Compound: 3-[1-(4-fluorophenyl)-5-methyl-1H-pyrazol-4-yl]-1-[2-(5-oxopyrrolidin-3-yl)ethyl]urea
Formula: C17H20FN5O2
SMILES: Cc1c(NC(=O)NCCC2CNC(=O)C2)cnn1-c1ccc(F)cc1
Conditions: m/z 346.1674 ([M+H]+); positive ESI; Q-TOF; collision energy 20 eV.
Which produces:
mz_array: [112.076, 129.103, 155.082, 175.067, 192.094, 218.073, 346.168]
intensity_array: [14, 38, 7, 3, 60, 68, 100]
label: ["C6H10NO+", "C6H13N2O+", "C7H11N2O2+", "C10H8FN2+", "C10H11FN3+", "C11H9FN3O+", "C17H21FN5O2+"]
